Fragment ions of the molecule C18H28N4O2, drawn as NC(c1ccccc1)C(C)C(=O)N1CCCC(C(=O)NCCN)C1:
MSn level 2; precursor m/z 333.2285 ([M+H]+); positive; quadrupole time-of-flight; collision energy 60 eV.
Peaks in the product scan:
#M/Z	Intensity	assignment
77.0412	25
79.0569	35
83.0706	25
84.0826	37	C5H10N+
91.0545	79	C7H7+
94.0654	70	C6H8N+
97.0760	79	C5H9N2+
106.0672	72	C7H8N+
111.0938	51	C6H11N2+
112.0758	100	C6H10NO+
115.0546	100	C9H7+
116.0639	25	C9H8+
117.0702	71	C9H9+
117.0747	45
124.0773	26	C7H10NO+
125.1059	27
137.1079	35	C8H13N2+
138.0926	76	C8H12NO+
153.1049	37	C8H13N2O+
CCS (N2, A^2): 178.8
